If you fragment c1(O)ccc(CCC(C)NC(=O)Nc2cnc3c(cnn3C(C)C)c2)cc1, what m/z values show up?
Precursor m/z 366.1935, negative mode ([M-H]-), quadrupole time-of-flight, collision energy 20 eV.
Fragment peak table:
119.0506 (rel. 36) (C8H7O-), 132.0442 (rel. 37), 164.1083 (rel. 186) (C10H14NO-), 175.0991 (rel. 591) (C9H11N4-), 190.0874 (rel. 999) (C11H12NO2-), 366.1940 (rel. 509) (C20H24N5O2-)
